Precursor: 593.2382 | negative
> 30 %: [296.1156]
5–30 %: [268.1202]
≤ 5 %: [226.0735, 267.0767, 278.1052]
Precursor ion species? [2M-H]-. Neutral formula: C15H15N5O2. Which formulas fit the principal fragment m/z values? 296.1156 C15H14N5O2-; 268.1202 C14H14N5O-. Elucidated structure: O=c1[nH]c(NC2(CO)CC2)nc2c1cnn2-c1ccccc1. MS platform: Bruker timsTOF Pro 2. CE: 40 eV. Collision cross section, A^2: 247.9.
